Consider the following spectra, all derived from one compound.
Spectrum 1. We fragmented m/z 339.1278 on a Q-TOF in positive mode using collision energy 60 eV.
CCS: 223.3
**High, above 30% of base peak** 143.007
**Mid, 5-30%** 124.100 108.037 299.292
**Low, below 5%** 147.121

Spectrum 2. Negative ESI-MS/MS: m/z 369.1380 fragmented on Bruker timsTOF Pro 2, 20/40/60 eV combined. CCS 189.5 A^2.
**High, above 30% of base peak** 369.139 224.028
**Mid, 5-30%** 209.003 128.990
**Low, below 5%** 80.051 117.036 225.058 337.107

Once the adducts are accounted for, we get 370.1467 from 339.1278 as [M+H-CH3OH]+, 370.1453 from 369.1380 as [M-H]-.
{"formula": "C18H24ClFN2O3", "fragments": "from the [M+H-CH3OH]+ precursor, 143.007 C7H5ClF+, 124.100 C7H12N2+, 108.037 C7H5F+", "smiles": "COCC1CC(OC)CN1C(=O)NC(c1ccc(F)c(Cl)c1)C1CC1"}
